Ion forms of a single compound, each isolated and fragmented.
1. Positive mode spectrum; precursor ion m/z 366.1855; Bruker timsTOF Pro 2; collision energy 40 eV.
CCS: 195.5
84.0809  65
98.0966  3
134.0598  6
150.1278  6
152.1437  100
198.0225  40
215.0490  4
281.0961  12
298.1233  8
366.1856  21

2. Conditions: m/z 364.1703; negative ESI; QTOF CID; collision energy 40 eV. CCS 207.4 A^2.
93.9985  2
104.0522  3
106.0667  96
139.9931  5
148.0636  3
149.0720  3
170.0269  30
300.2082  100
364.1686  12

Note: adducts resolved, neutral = 365.1782 from 366.1855 as [M+H]+, 365.1776 from 364.1703 as [M-H]-.
Q: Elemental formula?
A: C18H27N3O3S
Q: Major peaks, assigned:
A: from the [M-H]- precursor, 170.0269 C7H8NO2S-; 106.0667 C7H8N-; 104.0522 C7H6N-
Q: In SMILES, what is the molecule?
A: CNS(=O)(=O)c1ccc(C(=O)NC2CCN(C3CCCC3)CC2)cc1
